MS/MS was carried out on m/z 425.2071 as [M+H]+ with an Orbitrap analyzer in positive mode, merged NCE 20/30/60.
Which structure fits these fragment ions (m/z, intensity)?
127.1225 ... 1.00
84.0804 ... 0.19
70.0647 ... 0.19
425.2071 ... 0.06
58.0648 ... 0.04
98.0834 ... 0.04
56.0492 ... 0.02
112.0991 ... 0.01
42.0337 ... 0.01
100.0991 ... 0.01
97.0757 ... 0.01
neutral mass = 424.1998
fragments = 127.1225 C7H15N2+; 84.0804 C5H10N+; 70.0647 C4H8N+
formula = C24H28N2O5
smiles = COc1ccc(-c2coc3cc(OCCN4CCN(C)CC4)ccc3c2=O)cc1OC
